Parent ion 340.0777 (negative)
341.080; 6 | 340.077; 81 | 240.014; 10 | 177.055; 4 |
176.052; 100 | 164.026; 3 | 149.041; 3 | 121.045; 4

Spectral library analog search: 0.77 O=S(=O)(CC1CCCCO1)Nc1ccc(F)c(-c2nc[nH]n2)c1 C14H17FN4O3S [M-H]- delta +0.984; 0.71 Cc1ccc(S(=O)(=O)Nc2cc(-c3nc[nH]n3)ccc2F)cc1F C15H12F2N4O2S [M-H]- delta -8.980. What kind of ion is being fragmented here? [M-H]-. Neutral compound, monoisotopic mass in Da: 341.0846. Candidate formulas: C14H16FN3O4S (+1.2 ppm), C15H9F2N7O (+3.8 ppm), C8H19Cl2F2N5O3 (+4.9 ppm); 83 CHNOPSFCl formulas within 10 ppm. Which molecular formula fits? C14H16FN3O4S. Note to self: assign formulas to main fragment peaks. 240.014 C10H7FNO3S-, 176.052 C10H7FNO-. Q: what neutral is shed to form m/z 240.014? C4H8N2O. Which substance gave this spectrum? 2-{[3-(4-fluorophenyl)-1,2-oxazol-5-yl]methanesulfonamido}-N,N-dimethylacetamide. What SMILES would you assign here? CN(C)C(=O)CNS(=O)(=O)Cc1cc(-c2ccc(F)cc2)no1. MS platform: Bruker timsTOF Pro 2. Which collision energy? 20 eV. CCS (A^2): 179.2.
